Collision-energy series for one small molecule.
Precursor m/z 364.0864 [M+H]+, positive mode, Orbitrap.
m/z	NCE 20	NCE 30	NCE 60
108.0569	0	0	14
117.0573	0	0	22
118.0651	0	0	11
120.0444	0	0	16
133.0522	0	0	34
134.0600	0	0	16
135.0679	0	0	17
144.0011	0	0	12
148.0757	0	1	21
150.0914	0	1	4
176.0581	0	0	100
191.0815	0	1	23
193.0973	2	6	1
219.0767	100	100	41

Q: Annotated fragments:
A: 219.0767 C11H11N2O3+, 191.0815 C10H11N2O2+, 148.0757 C9H10NO+, 144.0011 C6H4ClFN+, 134.0600 C8H8NO+, 120.0444 C7H6NO+, 118.0651 C8H8N+, 117.0573 C8H7N+
Q: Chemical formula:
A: C17H15ClFN3O3
Q: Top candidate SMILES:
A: C1(=O)NCCN1c1cc(C(=O)Nc2cccc(F)c2Cl)ccc1OC
